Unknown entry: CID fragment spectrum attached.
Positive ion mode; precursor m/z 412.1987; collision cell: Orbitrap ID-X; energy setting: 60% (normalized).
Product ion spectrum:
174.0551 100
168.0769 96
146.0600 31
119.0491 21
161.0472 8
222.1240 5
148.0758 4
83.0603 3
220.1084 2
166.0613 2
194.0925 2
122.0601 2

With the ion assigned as [M+H]+, the free molecule has mass 412.1987 - 1.0073 = 411.1914.
Candidates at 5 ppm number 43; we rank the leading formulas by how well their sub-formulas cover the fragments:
C18H26FN5O5 -0.9 ppm, 100%
C21H25N5O4 +1.9 ppm, 100%
C19H30N3O5P -2.2 ppm, 100%
C20H30ClN3O4 -2.6 ppm, 100%
Tie-break: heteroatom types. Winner C21H25N5O4 (+1.9 ppm, RDBE 12); runner-up C18H26FN5O5 needs more element kinds.
Fragment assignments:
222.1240 C11H16N3O2+, loss of C10H10N2O2
174.0551 C10H8NO2+, loss of C11H18N4O2
168.0769 C7H10N3O2+, loss of C14H16N2O2
161.0472 C9H7NO2+, loss of C12H19N4O2
148.0758 C9H10NO+, loss of C12H16N4O3
146.0600 C9H8NO+, loss of C12H18N4O3
83.0603 C4H7N2+, loss of C17H19N3O4
For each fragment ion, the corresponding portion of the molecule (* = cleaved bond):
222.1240 *C1CCN(c2cn(C)c(=O)n(C)c2=O)CC1
174.0551 *C(=O)c1cc2ccc(OC)cc2[nH]1
161.0472 *Oc1ccc2cc(C(*)=O)[nH]c2c1
148.0758 *c1cc2ccc(OC)cc2[nH]1
Assigned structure COc1ccc2cc(C(=O)NC3CCN(c4cn(C)c(=O)n(C)c4=O)CC3)[nH]c2c1; molecular formula C21H25N5O4.
